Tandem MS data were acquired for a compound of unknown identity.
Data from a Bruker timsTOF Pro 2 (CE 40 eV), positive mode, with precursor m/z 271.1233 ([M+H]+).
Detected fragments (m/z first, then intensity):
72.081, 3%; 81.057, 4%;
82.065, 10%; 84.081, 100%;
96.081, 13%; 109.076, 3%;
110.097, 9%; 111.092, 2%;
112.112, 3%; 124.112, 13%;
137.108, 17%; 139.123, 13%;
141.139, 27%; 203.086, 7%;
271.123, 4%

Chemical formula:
C11H18N4O2S
Q: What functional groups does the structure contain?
tertiary amine, sulfonamide, piperazine, pyrrolidine, imidazole
Structure, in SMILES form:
CC1CN2CCCC2CN1S(=O)(=O)c1ncc[nH]1
Q: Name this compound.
2-({3-methyl-octahydropyrrolo[1,2-a]pyrazin-2-yl}sulfonyl)-1H-imidazole
